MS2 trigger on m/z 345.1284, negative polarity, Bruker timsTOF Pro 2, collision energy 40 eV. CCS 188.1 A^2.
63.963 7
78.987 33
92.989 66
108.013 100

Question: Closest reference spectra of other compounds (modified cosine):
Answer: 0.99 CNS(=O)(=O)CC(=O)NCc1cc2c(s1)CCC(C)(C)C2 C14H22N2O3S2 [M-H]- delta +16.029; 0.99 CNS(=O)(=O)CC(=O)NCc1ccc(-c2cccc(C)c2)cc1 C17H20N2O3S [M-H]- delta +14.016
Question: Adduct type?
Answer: [M-H]-
Question: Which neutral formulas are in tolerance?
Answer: C18H22N2O3S (+1.6 ppm), C11H25ClFN4O3P (+5.8 ppm), C11H19FN8O2S (+6.1 ppm); 79 CHNOPSFCl formulas within 10 ppm
Question: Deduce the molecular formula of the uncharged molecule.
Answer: C18H22N2O3S
Question: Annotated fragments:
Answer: 108.013 C2H6NO2S-, 92.989 CH3NO2S-, 78.987 CH3O2S-, 63.963 O2S-
Question: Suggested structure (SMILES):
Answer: CNS(=O)(=O)CC(=O)NC(C)Cc1ccc(-c2ccccc2)cc1
